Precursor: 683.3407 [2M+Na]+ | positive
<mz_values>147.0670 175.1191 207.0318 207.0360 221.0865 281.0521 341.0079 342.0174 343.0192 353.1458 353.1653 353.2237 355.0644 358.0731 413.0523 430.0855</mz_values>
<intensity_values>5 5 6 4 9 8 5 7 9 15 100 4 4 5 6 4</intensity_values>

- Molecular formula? C16H24F2N2O3
- Putative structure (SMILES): NC(=O)C1CCOC1CC1CCN(C(=O)C2CC(F)(F)C2)CC1
- Which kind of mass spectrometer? Bruker timsTOF Pro 2
- CE: 40 eV
- CCS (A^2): 240.3
